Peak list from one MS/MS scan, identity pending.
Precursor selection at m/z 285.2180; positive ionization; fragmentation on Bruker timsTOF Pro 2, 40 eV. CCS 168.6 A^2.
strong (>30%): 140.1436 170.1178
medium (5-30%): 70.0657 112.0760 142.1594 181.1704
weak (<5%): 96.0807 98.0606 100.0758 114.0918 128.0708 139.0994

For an [M+H]+ ion, the uncharged species has mass 285.2180 - 1.0073 = 284.2107 Da.
We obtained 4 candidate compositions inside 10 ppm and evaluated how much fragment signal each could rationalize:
C15H28N2O3 +2.6 ppm, 100%
C13H25FN6 -6.2 ppm, 51%
C15H28F4 -7.0 ppm, 0%
C8H25FN8O2 +8.0 ppm, 2%
Anyone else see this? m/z 170.1178 fits C9H16NO2+ from C15H28N2O3 but nothing from C13H25FN6.
Best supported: C15H28N2O3, mass error +2.6 ppm, RDBE 3.
So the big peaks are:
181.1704 C11H21N2+, loss of C4H8O3
170.1178 C9H16NO2+, loss of C6H13NO
142.1594 C9H20N+, loss of C6H9NO3
140.1436 C9H18N+, loss of C6H11NO3
139.0994 C8H13NO+, loss of C7H16NO2
128.0708 C6H10NO2+, loss of C9H19NO
114.0918 C6H12NO+, loss of C9H17NO2
112.0760 C6H10NO+, loss of C9H19NO2
70.0657 C4H8N+, loss of C11H21NO3
Fragment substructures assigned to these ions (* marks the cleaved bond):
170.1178 *CCCC(*)N1CCOCC1CO
139.0994 *CCN(CC(C)(C)C)C(*)=O
128.0708 *C(*)N1CCOCC1CO
114.0918 *C(=O)N(*)CC(C)(C)C
Hence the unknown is CC(C)(C)CN1CCCC(N2CCOCC2CO)C1=O, corresponding to C15H28N2O3.
